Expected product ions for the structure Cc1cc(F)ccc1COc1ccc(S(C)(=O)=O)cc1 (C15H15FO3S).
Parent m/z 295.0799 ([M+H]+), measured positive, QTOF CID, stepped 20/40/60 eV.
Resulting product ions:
77.039|7  77.040|10  97.047|10  103.056|17  113.993|9  123.061|100  173.029|18  185.028|26
CCS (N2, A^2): 171.3
